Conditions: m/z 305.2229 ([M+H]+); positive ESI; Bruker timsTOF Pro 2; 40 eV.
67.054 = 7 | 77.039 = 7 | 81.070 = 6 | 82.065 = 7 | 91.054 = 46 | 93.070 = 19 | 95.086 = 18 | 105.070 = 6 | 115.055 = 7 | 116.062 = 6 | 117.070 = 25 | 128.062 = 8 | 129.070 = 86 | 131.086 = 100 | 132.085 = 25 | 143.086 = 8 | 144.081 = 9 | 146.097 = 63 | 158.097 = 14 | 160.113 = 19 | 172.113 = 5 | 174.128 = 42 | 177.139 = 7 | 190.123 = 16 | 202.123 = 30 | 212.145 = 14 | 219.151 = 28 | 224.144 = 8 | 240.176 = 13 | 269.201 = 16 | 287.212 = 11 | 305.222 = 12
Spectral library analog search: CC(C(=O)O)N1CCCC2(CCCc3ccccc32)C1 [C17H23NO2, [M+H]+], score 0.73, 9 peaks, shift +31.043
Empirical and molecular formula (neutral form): C18H28N2O2
Annotate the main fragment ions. 146.097 C10H12N+, 131.086 C10H11+, 129.070 C10H9+
Calc. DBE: 6
Translate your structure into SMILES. c1cccc(C2CN(CC(O)CC3(O)CCC3)CC2CN)c1
